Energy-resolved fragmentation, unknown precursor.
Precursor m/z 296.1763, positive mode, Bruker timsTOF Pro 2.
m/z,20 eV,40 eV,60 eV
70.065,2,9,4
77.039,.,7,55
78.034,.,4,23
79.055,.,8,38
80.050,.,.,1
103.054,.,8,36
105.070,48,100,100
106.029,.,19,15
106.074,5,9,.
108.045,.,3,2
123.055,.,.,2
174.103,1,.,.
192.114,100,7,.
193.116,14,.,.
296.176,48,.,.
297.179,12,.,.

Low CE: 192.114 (C10H14N3O+) most intense. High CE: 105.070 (C8H9+) most intense.
- Which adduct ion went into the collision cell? [M+H]+
- Major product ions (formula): 192.114 C10H14N3O+, 106.029 C6H4NO+, 105.070 C8H9+, 103.054 C8H7+, 79.055 C6H7+, 78.034 C5H4N+, 77.039 C6H5+
- What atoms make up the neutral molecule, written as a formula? C18H21N3O
- Name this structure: N-[1-(1-phenylethyl)pyrrolidin-3-yl]pyridine-3-carboxamide
- Which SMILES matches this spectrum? CC(c1ccccc1)N1CCC(NC(=O)c2cccnc2)C1
